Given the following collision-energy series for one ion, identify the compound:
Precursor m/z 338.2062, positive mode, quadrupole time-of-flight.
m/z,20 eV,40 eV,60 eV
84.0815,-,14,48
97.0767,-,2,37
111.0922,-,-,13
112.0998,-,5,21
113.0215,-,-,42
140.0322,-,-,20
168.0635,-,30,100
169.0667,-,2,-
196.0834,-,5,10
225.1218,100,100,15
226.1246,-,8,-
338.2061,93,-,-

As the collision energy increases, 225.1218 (C9H16F3N2O+) gives way to 168.0635 (C6H9F3NO+) as the dominant ion.
Fragmented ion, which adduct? [M+H]+. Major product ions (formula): 225.1218 C9H16F3N2O+; 168.0635 C6H9F3NO+; 140.0322 C4H5F3NO+; 113.0215 C3H4F3O+; 112.0998 C6H12N2+; 111.0922 C6H11N2+; 97.0767 C5H9N2+; 84.0815 C5H10N+. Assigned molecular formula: C15H26F3N3O2. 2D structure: CC(C(=O)N1CCCCC1)N1CCN(CC(O)C(F)(F)F)CC1.
